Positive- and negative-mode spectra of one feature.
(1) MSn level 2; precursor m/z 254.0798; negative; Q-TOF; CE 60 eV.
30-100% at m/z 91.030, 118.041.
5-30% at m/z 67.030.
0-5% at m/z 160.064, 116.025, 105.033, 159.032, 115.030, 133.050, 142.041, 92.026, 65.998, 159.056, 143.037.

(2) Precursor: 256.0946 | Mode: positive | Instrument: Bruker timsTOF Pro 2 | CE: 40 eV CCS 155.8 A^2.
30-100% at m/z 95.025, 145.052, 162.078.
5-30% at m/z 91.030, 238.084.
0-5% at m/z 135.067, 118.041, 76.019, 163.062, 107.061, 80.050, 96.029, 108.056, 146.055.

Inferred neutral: 255.0871 from 254.0798 as [M-H]-, 255.0873 from 256.0946 as [M+H]+
1. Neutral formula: C11H9N7O
2. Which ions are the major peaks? from the [M-H]- precursor, 160.064 C7H6N5-, 91.030 C5H3N2-, 67.030 C3H3N2-
3. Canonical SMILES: c1(-n2cncn2)ccc(NC(=O)c2cc[nH]n2)nc1
